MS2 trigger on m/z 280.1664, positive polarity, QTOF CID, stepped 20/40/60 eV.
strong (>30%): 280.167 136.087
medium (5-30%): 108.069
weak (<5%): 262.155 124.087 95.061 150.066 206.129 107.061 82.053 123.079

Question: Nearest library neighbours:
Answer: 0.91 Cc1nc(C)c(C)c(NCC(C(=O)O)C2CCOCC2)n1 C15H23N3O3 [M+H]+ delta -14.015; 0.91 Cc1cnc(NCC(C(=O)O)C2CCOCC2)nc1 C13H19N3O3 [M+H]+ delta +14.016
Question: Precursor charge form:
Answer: [M+H]+
Question: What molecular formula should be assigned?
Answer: C14H21N3O3
Question: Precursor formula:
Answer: C14H22N3O3+
Question: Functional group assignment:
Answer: carboxylic acid, pyrimidine
Question: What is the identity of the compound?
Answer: 3-[(2,6-dimethylpyrimidin-4-yl)amino]-2-(oxan-4-yl)propanoic acid
Question: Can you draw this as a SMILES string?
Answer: c1c(C)nc(C)nc1NCC(C(=O)O)C1CCOCC1
